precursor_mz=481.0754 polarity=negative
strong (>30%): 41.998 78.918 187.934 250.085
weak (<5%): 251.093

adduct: [M-H]-
formula: C24H23BrN2O4
fragments: 187.934 C5H3BrNO2-, 78.918 Br-, 41.998 CNO-
diagnostic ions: 78.918 = bromide, 41.998 = cyanate
smiles: c12ccccc1c(C(CNC(=O)c1ccc(Br)o1)c1ccc(OCC)c(OC)c1)c[nH]2
instrument: Orbitrap ID-X
collision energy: NCE 30%
